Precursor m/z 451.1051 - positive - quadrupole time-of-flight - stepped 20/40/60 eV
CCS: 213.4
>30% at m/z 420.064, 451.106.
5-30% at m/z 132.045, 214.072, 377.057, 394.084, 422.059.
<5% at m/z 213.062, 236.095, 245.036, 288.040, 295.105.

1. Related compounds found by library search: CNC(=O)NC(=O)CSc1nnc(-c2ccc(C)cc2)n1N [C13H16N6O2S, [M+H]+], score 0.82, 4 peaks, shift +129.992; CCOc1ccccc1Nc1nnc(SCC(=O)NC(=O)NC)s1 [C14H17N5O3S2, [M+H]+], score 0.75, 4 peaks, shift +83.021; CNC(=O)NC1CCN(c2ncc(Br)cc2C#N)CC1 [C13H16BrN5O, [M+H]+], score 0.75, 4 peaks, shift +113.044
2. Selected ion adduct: [M+Na]+
3. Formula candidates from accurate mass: C20H20N4O5S (+1.0 ppm), C13H17F5N8OS (-1.7 ppm), C12H20Cl2F2N10O (-1.8 ppm), C15H26FN2O7PS (-5.5 ppm); 261 CHNOPSFCl formulas within 10 ppm
4. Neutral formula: C20H20N4O5S
5. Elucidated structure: CNC(=O)NC(=O)C(Sc1nnc(-c2cc(OC)cc(OC)c2)o1)c1ccccc1
6. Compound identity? 1-(2-{[5-(3,5-dimethoxyphenyl)-1,3,4-oxadiazol-2-yl]sulfanyl}-2-phenylacetyl)-3-methylurea
